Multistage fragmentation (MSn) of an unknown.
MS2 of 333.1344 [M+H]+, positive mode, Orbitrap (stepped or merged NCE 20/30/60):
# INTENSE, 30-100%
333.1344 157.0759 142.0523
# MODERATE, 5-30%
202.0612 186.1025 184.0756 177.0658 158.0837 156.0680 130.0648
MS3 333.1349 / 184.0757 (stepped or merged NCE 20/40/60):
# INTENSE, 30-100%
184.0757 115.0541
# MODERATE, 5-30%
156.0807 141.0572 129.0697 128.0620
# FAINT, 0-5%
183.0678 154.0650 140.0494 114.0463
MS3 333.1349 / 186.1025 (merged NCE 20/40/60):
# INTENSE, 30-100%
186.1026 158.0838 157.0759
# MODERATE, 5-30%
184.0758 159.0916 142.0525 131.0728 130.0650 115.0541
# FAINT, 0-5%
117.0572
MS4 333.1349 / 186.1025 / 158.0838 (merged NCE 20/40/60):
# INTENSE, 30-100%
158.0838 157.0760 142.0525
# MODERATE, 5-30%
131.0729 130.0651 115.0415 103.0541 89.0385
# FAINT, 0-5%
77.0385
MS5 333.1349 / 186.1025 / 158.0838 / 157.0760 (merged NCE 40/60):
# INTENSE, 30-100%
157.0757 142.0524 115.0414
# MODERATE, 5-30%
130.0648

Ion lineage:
C19H17N4O2+, minus C8H5NO2 gives C11H12N3+, minus CH2N gives C10H10N2+, minus H gives C10H9N2+
- what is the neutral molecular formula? C19H16N4O2
- Molecular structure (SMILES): Cn1cc(C=NNC(=O)COc2ccccc2C#N)c2ccccc21
- State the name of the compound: 2-(2-cyanophenoxy)-N'-[(1-methyl-1H-indol-3-yl)methylene]acetohydrazide
